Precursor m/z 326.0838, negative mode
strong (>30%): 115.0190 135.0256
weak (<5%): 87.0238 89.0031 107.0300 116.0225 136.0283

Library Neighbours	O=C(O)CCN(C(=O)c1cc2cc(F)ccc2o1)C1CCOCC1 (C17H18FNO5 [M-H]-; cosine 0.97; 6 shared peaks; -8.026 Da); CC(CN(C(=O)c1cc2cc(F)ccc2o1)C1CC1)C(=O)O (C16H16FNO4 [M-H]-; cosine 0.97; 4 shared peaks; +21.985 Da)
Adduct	[M-H]-
Candidate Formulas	C12H22ClNO5S (+1.1 ppm), C18H14FNO4 (+1.2 ppm), C13H15ClFN5O2 (+3.8 ppm), C21H13NO3 (+4.7 ppm), C13H14F5NO3 (+5.2 ppm); 68 CHNOPSFCl formulas within 10 ppm
Formula	C18H14FNO4
Fragments	135.0256 C8H4FO-, 115.0190 C8H3O-, 87.0238 C7H3-
Smiles	Cc1cc(C)c(C(=O)O)cc1NC(=O)c1cc2cccc(F)c2o1
Instrument	Bruker timsTOF Pro 2
Collision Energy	60 eV
Ccs	177.9
